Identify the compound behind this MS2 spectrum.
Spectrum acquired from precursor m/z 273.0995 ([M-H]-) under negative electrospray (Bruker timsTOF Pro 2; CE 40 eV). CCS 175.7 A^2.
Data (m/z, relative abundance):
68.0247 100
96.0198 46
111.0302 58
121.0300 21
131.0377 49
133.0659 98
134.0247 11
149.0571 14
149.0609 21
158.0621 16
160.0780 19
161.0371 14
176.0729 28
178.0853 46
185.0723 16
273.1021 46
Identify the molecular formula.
C13H14N4O3
What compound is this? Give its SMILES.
O=C(NCc1cccc2c1OCCCO2)c1c[nH]nn1
